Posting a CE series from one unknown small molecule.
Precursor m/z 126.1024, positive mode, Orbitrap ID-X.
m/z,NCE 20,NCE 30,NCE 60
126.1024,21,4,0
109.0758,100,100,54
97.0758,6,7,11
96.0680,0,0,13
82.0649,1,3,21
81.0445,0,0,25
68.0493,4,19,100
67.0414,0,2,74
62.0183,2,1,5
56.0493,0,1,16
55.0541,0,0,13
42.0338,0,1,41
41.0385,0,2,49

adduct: [M+H]+
fragments: 109.0758 C6H9N2+, 97.0758 C5H9N2+, 96.0680 C5H8N2+, 81.0445 C4H5N2+, 42.0338 C2H4N+
formula: C6H11N3
class: Amines
smiles: c1c(CCN)ncn1C
name: 1-Methylhistamine
